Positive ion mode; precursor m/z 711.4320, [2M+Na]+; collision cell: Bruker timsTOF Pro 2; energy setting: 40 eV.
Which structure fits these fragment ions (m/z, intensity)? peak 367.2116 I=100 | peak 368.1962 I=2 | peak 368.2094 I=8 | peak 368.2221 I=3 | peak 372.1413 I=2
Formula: C19H28N4O2
Fragments: 367.2116 C19H28N4NaO2+
